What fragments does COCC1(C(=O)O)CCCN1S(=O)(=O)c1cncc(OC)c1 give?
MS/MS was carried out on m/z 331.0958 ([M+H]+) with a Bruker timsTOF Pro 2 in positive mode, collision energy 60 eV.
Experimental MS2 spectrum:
-----
peak_mz:78.0347 i:3
peak_mz:79.0422 i:6
peak_mz:80.0500 i:23
peak_mz:82.0293 i:3
peak_mz:82.0657 i:9
peak_mz:83.0372 i:2
peak_mz:93.0217 i:11
peak_mz:95.0372 i:5
peak_mz:96.0449 i:7
peak_mz:97.0524 i:5
peak_mz:98.0605 i:8
peak_mz:108.0451 i:25
peak_mz:109.0530 i:100
peak_mz:112.0766 i:4
peak_mz:114.0557 i:5
peak_mz:114.0920 i:4
peak_mz:126.0555 i:5
peak_mz:175.0868 i:3
peak_mz:189.0330 i:6
-----
